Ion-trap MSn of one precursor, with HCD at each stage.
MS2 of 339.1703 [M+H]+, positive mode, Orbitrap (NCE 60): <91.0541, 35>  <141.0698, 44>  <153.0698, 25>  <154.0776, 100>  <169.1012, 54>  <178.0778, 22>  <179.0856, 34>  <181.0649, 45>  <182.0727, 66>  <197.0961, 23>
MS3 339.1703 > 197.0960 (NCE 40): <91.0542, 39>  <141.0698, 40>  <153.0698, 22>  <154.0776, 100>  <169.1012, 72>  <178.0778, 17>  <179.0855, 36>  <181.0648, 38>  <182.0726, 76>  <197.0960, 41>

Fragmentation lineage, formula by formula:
C20H23N2O3+ -(C6H10N2O2)-> C14H13O+
Question: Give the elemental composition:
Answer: C20H22N2O3
Question: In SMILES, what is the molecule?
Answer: Cc1ccc(Oc2ccccc2CNC(=O)C2CCNC(=O)C2)cc1
